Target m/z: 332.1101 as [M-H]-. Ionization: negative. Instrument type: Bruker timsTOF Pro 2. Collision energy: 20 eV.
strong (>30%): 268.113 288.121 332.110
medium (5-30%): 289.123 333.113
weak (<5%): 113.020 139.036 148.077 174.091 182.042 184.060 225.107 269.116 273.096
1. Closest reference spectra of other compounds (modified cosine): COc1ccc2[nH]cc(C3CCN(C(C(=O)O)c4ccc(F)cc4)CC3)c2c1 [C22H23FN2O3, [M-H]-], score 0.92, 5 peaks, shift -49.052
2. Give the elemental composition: C18H17F2NO3
3. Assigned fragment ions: 288.121 C17H16F2NO-; 268.113 C17H15FNO-
4. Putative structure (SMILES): CC(NC(=O)CCc1ccc(C(=O)O)cc1)c1ccc(F)c(F)c1
